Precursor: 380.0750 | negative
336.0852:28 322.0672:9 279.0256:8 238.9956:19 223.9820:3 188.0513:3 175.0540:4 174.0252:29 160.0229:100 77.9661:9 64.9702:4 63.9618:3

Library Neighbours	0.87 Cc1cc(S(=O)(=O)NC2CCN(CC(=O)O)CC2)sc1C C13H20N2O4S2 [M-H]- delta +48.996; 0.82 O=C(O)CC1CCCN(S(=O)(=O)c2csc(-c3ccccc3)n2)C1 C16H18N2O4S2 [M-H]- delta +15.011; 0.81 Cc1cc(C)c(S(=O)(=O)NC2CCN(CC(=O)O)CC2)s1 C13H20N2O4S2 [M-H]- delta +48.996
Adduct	[M-H]-
Candidate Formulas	C16H19N3O4S2 (+1.5 ppm), C12H19N3O9S (-5.0 ppm), C22H14F3NS (+6.2 ppm), C9H19F3N5O4PS (-6.5 ppm); 151 CHNOPSFCl formulas within 10 ppm
Formula	C16H19N3O4S2
Fragments	336.0852 C15H18N3O2S2-, 322.0672 C14H16N3O2S2-, 238.9956 C9H7N2O2S2-, 160.0229 C9H6NS-, 77.9661 NO2S-
Neutral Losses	CO2 (carbon dioxide) to 336.0852
Smiles	O=C(O)CN1CCC(NS(=O)(=O)c2csc(-c3ccccc3)n2)CC1
Name	2-[4-(2-phenyl-1,3-thiazole-4-sulfonamido)piperidin-1-yl]acetic acid
Instrument	Bruker timsTOF Pro 2
Collision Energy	40 eV
Ccs	192.2
